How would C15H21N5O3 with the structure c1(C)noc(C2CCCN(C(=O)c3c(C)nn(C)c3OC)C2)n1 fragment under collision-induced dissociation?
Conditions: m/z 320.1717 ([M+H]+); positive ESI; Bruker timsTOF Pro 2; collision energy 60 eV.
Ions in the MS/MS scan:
153.0662 23 C7H9N2O2+
138.0428 100
137.0350 29 C6H5N2O2+
82.0525 7 C4H6N2+
70.0526 7 C3H6N2+
70.0052 3
69.0451 4 C3H5N2+
67.0177 2 C4H3O+
CCS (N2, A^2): 169.6
